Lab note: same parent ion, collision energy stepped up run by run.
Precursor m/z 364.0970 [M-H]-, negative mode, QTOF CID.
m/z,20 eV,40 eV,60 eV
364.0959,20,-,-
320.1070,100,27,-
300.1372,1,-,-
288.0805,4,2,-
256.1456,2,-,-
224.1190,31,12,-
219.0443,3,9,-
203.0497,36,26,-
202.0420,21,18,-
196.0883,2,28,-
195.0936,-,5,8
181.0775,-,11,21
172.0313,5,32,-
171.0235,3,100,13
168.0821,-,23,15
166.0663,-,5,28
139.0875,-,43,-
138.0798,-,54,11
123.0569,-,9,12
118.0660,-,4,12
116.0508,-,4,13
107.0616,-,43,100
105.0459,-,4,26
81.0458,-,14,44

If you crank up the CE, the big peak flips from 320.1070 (C15H18N3O3S-) to 107.0616 (C6H7N2-).
Question: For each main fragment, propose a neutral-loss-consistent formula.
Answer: 320.1070 C15H18N3O3S-; 203.0497 C7H11N2O3S-; 172.0313 C6H8N2O2S-; 171.0235 C6H7N2O2S-; 139.0875 C7H11N2O-; 138.0798 C7H10N2O-; 123.0569 C6H7N2O-; 118.0660 C8H8N-
Question: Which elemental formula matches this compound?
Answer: C16H19N3O5S
Question: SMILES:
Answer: COCn1nc(C)c(S(=O)(=O)N2CCc3cccc(C(=O)O)c32)c1C
